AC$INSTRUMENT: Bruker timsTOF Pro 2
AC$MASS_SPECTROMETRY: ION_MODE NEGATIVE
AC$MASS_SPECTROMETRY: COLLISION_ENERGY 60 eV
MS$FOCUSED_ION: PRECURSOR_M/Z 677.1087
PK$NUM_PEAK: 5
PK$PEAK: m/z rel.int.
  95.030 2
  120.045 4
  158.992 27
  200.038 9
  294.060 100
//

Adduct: [2M-H]-. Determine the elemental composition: C15H14FNO5S. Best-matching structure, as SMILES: COc1ccccc1CNS(=O)(=O)c1ccc(F)c(C(=O)O)c1.
